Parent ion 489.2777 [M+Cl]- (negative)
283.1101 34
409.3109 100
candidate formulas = C29H42O4 (0.0 ppm), C30H43FS (+3.0 ppm), C30H38N4 (-3.0 ppm); 27 CHNOPSFCl formulas within 5 ppm
formula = C29H42O4
class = Lipids and lipid-like molecules > Steroids and steroid derivatives
groups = carboxylic acid, ketone, steroid-type tetracycle
smiles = C=C(CCC(C)C1CCC2C3=C(C(=O)CC21C)C1(C)CCC(=O)C(C)C1CC3)C(C)C(=O)O
name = Antcin A
reported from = Taiwanofungus camphoratus
instrument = Orbitrap ID-X
collision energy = NCE 30%
